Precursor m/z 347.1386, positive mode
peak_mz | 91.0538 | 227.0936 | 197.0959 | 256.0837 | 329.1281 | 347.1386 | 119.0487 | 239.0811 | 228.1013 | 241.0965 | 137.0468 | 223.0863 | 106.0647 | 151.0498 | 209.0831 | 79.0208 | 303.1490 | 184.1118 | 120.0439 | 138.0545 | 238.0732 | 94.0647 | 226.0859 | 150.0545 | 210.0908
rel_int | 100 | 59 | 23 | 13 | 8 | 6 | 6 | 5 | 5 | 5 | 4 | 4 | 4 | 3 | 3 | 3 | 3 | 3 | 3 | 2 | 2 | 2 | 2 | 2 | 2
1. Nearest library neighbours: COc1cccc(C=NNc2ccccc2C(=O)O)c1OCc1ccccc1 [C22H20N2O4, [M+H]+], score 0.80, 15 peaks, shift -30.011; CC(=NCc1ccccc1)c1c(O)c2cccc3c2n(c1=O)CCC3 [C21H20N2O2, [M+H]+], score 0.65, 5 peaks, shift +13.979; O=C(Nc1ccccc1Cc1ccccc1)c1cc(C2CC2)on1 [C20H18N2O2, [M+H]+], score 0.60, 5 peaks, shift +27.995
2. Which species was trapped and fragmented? [M+H]+
3. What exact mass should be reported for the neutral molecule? 346.1317
4. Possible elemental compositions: C9H18F4N8S (+0.6 ppm), C21H18N2O3 (-1.2 ppm), C14H18N8OS (-3.2 ppm), C14H24ClN4O2P (-3.5 ppm); 40 CHNOPSFCl formulas within 5 ppm
5. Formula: C21H18N2O3
6. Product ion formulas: 329.1281 C21H17N2O2+; 256.0837 C14H12N2O3+; 239.0811 C14H11N2O2+; 119.0487 C8H7O+; 91.0538 C7H7+
7. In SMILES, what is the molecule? O=C(O)c1ccccc1NN=Cc1ccccc1OCc1ccccc1
8. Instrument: Orbitrap ID-X
9. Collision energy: 20% (normalized)
